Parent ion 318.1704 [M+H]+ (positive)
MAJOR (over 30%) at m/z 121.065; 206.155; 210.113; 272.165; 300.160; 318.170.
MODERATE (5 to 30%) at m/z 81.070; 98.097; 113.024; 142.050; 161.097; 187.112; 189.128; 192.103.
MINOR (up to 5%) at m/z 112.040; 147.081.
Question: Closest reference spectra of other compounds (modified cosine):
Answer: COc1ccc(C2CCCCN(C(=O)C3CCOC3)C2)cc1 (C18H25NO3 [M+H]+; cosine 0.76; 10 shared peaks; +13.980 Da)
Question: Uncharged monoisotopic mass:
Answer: 317.1627
Question: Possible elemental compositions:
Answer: C18H23NO4 (+1.3 ppm), C19H19N5 (-2.9 ppm), C16H22F3NO2 (+9.0 ppm), C15H27NO4S (-9.3 ppm); 26 CHNOPSFCl formulas within 10 ppm
Question: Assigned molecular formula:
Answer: C18H23NO4
Question: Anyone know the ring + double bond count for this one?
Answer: 8
Question: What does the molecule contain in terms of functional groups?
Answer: carboxylic acid; amide; methoxy; benzene ring; piperidine
Question: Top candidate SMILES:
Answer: C1CCCN(C(=O)C2CC2C(=O)O)C1Cc1ccc(OC)cc1
Question: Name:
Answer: rac-(1R,2R)-2-{2-[(4-methoxyphenyl)methyl]piperidine-1-carbonyl}cyclopropane-1-carboxylic acid
Question: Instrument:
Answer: Bruker timsTOF Pro 2
Question: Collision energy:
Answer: 20 eV
Question: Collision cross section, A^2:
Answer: 169.6
